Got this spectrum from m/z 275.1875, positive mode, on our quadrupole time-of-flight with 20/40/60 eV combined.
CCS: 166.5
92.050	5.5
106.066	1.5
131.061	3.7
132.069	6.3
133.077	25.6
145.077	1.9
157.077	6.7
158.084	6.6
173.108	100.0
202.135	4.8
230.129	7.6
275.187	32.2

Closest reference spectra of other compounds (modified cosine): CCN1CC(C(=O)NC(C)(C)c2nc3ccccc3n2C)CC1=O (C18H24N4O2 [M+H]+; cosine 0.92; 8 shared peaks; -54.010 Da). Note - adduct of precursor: [M+H]+. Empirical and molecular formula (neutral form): C15H22N4O. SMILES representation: CN(C)CC(=O)NC(C)(C)c1nc2ccccc2n1C.
